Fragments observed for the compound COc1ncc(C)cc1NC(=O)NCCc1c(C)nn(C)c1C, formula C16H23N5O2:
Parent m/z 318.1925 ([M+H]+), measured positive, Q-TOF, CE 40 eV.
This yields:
[81.058,3%] "C5H7N+", [124.063,17%], [125.108,2%] "C7H13N2+", [137.108,100%] "C8H13N2+", [139.087,4%] "C7H11N2O+", [150.043,7%], [165.066,7%] "C8H9N2O2+", [180.113,6%] "C9H14N3O+", [194.129,3%]
CCS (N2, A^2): 174.4
